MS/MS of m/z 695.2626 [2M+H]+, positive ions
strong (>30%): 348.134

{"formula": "C20H17N3O3", "instrument": "Bruker timsTOF Pro 2", "collision_energy": "20 eV", "ccs": "262.6"}
